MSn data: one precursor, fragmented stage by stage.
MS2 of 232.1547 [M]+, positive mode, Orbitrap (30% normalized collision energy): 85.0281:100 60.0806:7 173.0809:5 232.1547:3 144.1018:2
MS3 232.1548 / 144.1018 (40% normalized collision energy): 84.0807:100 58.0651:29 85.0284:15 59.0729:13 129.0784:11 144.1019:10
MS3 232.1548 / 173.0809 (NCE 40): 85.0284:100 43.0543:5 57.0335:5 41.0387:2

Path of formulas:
C11H22NO4+, minus C4H8O2 gives C7H14NO2+
C11H22NO4+, minus C3H9N gives C8H13O4+
formula	C11H22NO4+
class	Fatty acid esters
smiles	CC(C)C(=O)OC(CC(=O)O)C[N+](C)(C)C
name	Isobutyryl-L-carnitine
